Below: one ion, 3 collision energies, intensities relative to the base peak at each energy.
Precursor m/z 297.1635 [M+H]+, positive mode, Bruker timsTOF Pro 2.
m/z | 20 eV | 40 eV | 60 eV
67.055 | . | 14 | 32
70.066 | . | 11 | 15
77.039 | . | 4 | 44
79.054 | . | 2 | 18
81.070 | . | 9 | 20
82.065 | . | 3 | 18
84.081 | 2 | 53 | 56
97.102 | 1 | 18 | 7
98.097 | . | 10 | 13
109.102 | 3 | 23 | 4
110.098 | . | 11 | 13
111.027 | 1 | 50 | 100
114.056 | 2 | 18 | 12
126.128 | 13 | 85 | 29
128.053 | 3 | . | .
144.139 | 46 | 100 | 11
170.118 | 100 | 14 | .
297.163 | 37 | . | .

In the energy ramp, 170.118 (C9H16NO2+) starts as the base peak and 111.027 (C6H7S+) ends as it.
fragments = 170.118 C9H16NO2+, 144.139 C8H18NO+, 126.128 C8H16N+, 111.027 C6H7S+, 110.098 C7H12N+, 109.102 C8H13+, 98.097 C6H12N+, 97.102 C7H13+
formula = C15H24N2O2S
smiles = C1CC(CC)(CO)CCN1C(=O)NCCc1ccsc1
